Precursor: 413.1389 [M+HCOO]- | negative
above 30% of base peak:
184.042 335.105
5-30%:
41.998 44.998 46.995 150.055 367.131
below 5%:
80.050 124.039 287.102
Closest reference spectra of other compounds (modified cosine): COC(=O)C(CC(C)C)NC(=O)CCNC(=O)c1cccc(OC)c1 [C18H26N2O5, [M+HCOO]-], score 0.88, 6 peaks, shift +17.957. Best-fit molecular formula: C17H24N2O5S. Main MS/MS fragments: 46.995 CH3S-, 44.998 CHO2-, 41.998 CNO-. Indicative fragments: 41.998 = cyanate. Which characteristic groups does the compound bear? ester; amide; methoxy; thioether; benzene ring. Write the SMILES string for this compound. COC(=O)C(CCSC)NC(=O)CCNC(=O)c1cccc(OC)c1. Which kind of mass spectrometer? Orbitrap ID-X. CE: stepped or merged NCE 15/20/60.
